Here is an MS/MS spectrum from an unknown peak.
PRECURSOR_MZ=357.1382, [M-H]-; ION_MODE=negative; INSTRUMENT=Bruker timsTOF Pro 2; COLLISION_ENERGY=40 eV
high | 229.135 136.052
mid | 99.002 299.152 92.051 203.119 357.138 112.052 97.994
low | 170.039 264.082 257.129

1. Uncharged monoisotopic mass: 358.1463
2. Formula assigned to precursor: C18H21N4O2S-
3. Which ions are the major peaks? 229.135 C14H17N2O-; 203.119 C12H15N2O-; 99.002 C3H3N2S-; 97.994 C3H2N2S-; 92.051 C6H6N-
4. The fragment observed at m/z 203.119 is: C12H15N2O-
5. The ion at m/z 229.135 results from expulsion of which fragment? C4H4N2OS
6. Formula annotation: C18H22N4O2S
7. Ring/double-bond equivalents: 10
8. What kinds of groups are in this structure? amide, tertiary amine, benzene ring, piperidine, thiazole
9. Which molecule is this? N-phenyl-1-{1-[(1,3-thiazol-2-yl)carbamoyl]ethyl}piperidine-4-carboxamide
10. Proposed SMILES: CC(C(=O)Nc1nccs1)N1CCC(C(=O)Nc2ccccc2)CC1
